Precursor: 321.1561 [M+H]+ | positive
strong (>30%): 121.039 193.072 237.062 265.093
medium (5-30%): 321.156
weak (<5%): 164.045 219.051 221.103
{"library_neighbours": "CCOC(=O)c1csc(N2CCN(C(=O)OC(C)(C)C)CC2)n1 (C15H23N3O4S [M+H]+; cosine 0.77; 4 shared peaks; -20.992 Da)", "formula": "C15H20N4O4", "precursor_ion": "C15H21N4O4+", "fragments": "265.093 C11H13N4O4+; 237.062 C9H9N4O4+; 221.103 C10H13N4O2+; 219.051 C9H7N4O3+; 193.072 C8H9N4O2+", "smiles": "CCOc1ccc(-c2noc(CNC(=O)OC(C)(C)C)n2)cn1", "instrument": "Orbitrap ID-X", "collision_energy": "NCE 20/30/60 merged"}
